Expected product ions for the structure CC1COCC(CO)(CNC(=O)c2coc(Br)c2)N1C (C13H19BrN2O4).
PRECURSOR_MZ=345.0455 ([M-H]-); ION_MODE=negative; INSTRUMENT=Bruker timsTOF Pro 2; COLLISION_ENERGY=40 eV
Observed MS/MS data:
STRONG, > 30 %: 78.9185; 142.0871 | MEDIUM, 5–30 %: 187.9348 | WEAK, ≤ 5 %: 84.0429; 144.9275; 144.9387; 345.0508
CCS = 181.2
